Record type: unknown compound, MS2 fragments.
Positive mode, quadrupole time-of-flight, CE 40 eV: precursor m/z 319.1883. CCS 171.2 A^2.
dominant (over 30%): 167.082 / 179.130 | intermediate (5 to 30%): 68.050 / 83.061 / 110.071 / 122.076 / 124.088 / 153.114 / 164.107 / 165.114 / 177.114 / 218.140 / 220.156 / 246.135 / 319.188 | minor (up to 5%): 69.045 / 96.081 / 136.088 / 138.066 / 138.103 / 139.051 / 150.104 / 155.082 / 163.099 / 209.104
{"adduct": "[M+H]+", "neutral_mass": "318.1804", "precursor_ion": "C15H23N6O2+", "formula": "C15H22N6O2", "groups": "imide; urea; piperazine", "smiles": "CCc1nnc(N2CCN3C(=O)N(CC)C(=O)C3C2)nc1CC"}
